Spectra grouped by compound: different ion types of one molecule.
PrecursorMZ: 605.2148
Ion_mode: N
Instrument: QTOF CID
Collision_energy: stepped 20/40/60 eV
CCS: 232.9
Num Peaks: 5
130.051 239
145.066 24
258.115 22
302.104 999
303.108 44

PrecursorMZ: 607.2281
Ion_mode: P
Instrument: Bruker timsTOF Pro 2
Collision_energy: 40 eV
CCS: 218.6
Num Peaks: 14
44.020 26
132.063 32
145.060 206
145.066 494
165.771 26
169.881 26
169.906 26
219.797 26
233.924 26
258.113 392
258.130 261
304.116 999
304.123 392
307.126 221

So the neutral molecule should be 303.1110 from 605.2148 as [2M-H]-, 303.1104 from 607.2281 as [2M+H]+.
Q: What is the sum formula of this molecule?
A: C16H17NO5
Q: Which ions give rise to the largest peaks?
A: from the [2M+H]+ precursor, 304.116 C16H18NO5+; 258.113 C15H16NO3+; 145.066 C10H9O+
Q: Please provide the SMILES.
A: CC(C(=O)N1CCOC(C(=O)O)C1)c1cc2ccccc2o1
